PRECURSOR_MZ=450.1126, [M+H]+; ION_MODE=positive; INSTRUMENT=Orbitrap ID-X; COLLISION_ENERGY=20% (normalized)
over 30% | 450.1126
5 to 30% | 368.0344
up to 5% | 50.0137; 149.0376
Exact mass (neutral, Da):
449.1055
What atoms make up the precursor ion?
C18H23F3N3O3S2+
Which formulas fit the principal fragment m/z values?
368.0344 C12H13F3N3O3S2+
Identify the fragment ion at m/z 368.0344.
C12H13F3N3O3S2+
Product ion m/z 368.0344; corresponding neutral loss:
C6H10
Chemical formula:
C18H22F3N3O3S2
Note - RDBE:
8
List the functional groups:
tertiary amine; sulfonamide; piperazine; thiophene; trifluoromethyl
2D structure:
O=S(=O)(c1cc(-c2cc(C(F)(F)F)on2)cs1)N1CCN(C2CCCCC2)CC1
What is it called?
1-CYCLOHEXYL-4-({4-[5-(TRIFLUOROMETHYL)-1,2-OXAZOL-3-YL]THIOPHEN-2-YL}SULFONYL)PIPERAZINE
